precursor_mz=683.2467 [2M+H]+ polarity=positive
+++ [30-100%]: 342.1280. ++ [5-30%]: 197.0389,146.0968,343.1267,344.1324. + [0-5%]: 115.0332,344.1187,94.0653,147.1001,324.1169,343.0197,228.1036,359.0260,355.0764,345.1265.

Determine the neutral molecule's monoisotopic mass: 341.1198. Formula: C18H19N3O2S. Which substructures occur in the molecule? amide, lactam, benzene ring, thiazole. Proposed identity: 1-(2,3-dihydro-1H-inden-5-yl)-5-oxo-N-[(1,3-thiazol-2-yl)methyl]pyrrolidine-3-carboxamide. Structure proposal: O=C(NCc1nccs1)C1CC(=O)N(c2ccc3c(c2)CCC3)C1. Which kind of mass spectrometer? Bruker timsTOF Pro 2. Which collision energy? 40 eV. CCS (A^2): 240.2.
